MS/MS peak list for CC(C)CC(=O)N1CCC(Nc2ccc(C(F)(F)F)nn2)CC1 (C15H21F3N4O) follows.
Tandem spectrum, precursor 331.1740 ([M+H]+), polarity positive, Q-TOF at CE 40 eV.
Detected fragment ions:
mz 82.0662 | height 9 | ion C5H8N+
mz 84.0818 | height 100 | ion C5H10N+
mz 85.0654 | height 4 | ion C5H9O+
mz 164.0438 | height 39 | ion C5H5F3N3+
mz 168.1383 | height 3 | ion C10H18NO+
mz 202.0601 | height 6 | ion C8H7F3N3+
mz 230.0907 | height 34 | ion C10H11F3N3+
mz 247.1172 | height 35 | ion C10H14F3N4+
